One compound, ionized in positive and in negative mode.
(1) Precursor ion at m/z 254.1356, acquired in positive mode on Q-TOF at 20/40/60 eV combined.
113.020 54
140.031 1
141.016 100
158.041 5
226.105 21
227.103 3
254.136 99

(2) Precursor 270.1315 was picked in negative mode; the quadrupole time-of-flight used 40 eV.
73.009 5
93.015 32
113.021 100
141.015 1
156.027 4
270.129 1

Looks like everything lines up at 271.1389 from 254.1356 as [M+H-H2O]+, 271.1388 from 270.1315 as [M-H]- neutral.
- Formula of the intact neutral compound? C14H19F2NO2
- For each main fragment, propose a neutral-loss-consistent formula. from the [M-H]- precursor, 156.027 C7H4F2NO-, 113.021 C6H3F2-, 93.015 C6H2F-
- Name: 3,4-difluoro-N-(1-hydroxy-4,4-dimethylpentan-3-yl)benzamide
- What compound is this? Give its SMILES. CC(C)(C)C(CCO)NC(=O)c1ccc(F)c(F)c1
